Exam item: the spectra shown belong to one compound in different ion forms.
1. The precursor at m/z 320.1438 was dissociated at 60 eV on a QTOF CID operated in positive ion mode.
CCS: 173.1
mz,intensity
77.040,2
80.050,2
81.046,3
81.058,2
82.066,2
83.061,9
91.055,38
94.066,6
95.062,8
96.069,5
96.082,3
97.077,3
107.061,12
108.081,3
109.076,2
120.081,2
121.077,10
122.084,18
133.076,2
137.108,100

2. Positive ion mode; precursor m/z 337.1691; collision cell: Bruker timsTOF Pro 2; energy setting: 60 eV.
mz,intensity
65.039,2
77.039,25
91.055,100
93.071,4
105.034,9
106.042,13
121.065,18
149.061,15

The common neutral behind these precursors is 319.1365 from 320.1438 as [M+H]+; 319.1353 from 337.1691 as [M+NH4]+.
Which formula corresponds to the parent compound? C16H21N3O2S. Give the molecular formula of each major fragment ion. from the [M+NH4]+ precursor, 93.071 C7H9+; 91.055 C7H7+; 77.039 C6H5+. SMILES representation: Cc1cccc(S(=O)(=O)N2CC(C)(C)C2c2nccn2C)c1. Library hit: 2-[3,3-dimethyl-1-(3-methylbenzenesulfonyl)azetidin-2-yl]-1-methyl-1H-imidazole.
